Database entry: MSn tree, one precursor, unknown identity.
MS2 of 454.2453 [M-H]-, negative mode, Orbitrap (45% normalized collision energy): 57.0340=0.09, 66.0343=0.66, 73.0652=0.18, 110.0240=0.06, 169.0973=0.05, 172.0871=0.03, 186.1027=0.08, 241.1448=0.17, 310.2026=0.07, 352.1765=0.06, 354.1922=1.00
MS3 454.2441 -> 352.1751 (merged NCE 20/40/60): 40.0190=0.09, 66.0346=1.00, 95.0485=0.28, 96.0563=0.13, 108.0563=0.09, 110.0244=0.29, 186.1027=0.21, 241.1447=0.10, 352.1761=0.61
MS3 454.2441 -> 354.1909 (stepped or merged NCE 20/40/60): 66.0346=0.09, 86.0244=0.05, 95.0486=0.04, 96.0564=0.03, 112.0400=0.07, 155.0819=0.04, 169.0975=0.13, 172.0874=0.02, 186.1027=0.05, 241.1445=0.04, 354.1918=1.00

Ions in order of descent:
C24H32N5O4- -(C5H8O2)-> C19H24N5O2-
Formula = C24H33N5O4
Smiles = Cc1cc(N2CCN(C3CC(C(=O)O)N(C(=O)OC(C)(C)C)C3)CC2)n(-c2ccccc2)n1
